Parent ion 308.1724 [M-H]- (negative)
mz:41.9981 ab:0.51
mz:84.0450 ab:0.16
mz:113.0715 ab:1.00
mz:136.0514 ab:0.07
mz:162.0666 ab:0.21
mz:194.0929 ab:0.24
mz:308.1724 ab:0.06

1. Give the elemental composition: C14H23N5O3
2. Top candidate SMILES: COCCn1nc(C)c(NC(=O)N2CCNC(=O)C2C)c1C
3. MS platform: Orbitrap ID-X
4. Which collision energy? 30% (normalized)
